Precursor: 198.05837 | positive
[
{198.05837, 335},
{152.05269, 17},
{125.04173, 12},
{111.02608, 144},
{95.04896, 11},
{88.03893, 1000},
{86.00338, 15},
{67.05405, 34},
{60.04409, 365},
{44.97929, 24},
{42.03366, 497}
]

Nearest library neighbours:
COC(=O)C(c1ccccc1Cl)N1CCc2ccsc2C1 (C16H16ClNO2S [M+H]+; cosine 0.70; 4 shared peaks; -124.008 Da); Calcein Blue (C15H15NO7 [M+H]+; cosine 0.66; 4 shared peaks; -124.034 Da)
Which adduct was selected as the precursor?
[M+H]+
Candidate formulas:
C9H11NO2S (+0.2 ppm), C7H5F2N5 (-1.1 ppm), C4H12ClN5S (+4.6 ppm)
What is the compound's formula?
C9H11NO2S
Can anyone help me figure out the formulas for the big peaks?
111.02608 C6H7S+, 88.03893 C3H6NO2+, 60.04409 C2H6NO+, 42.03366 C2H4N+
What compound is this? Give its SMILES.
O=C(O)CN1CCc2sccc2C1
Which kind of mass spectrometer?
Orbitrap ID-X, MSn scans merged into one pseudo-MS2
Collision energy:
stepped or merged NCE 20/30/40/60
